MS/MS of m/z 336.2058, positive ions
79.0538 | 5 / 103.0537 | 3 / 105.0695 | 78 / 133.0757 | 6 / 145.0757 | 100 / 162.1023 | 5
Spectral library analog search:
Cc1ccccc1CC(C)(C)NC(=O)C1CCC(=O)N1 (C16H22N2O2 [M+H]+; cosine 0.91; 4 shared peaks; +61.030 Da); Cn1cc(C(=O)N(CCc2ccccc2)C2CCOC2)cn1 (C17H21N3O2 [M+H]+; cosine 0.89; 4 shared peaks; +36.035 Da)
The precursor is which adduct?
[M+H]+
What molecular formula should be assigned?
C21H25N3O
Precursor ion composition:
C21H26N3O+
MS2 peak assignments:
145.0757 C9H9N2+; 133.0757 C8H9N2+; 105.0695 C8H9+
What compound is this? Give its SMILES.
CC(C)C(=O)NCCc1nc2ccccc2n1C(C)c1ccccc1
MS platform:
Orbitrap ID-X
Energy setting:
NCE 60%
